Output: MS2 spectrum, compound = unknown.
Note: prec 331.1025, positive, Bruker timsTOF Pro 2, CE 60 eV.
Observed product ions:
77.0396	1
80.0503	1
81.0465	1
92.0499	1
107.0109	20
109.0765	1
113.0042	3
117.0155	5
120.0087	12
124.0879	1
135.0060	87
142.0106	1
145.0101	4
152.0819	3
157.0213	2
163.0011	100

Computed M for [M+H]+: 331.1025 - 1.0073 = 330.0952
Mass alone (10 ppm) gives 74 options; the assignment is C13H13F3N4O3, error +3.8 ppm, RDBE 8.
Fragment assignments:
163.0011 C6H2F3O2+, loss of C7H12N4O
145.0101 C6H3F2O2+, loss of C7H11FN4O
135.0060 C5H2F3O+, loss of C8H12N4O2
107.0109 C4H2F3+, loss of C9H12N4O3
What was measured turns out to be Nc1nnc(C2CCCN(C(=O)c3ccoc3C(F)(F)F)C2)o1, i.e. C13H13F3N4O3.
Isomers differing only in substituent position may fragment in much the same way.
